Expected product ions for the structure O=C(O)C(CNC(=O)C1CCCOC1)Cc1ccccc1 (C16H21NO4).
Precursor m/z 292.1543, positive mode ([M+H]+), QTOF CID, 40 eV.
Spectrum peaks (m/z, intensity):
mz  Intensity  label
117.070  100  C9H9+
145.065  27  C10H9O+
115.055  25  C9H7+
85.065  21  C5H9O+
91.055  15  C7H7+
133.065  12  C9H9O+
105.070  11  C8H9+
162.092  9  C10H12NO+
113.061  8  C6H9O2+
67.055  6  C5H7+
